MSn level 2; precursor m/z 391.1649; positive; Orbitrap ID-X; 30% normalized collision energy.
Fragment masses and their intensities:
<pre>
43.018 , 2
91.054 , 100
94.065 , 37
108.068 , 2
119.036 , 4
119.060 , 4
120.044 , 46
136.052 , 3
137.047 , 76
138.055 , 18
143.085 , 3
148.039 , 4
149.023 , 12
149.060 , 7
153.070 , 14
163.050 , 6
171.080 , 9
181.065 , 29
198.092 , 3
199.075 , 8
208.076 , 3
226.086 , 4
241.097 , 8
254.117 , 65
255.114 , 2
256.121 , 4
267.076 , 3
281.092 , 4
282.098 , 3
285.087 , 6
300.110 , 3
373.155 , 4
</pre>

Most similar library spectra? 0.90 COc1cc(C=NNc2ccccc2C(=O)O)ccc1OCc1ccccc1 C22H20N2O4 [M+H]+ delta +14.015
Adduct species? [M+H]+
State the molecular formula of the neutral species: C23H22N2O4
Assigned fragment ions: 254.117 C16H16NO2+, 137.047 C7H7NO2+, 120.044 C7H6NO+, 94.065 C6H8N+, 91.054 C7H7+
Substructures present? carboxylic acid; aniline nitrogen; benzene ring
Give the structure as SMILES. O(CC)c1cc(C=NNc2ccccc2C(=O)O)ccc1OCc1ccccc1
